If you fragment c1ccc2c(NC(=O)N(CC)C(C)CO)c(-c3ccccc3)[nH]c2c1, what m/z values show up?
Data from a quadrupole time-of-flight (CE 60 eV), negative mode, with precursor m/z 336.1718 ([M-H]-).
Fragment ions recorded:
102.034 100
127.031 2 C8H3N2-
204.070 16
205.077 43 C14H9N2-
207.090 4 C14H11N2-
232.063 5 C15H8N2O-
233.070 8 C15H9N2O-
Ion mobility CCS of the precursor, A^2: 197.6
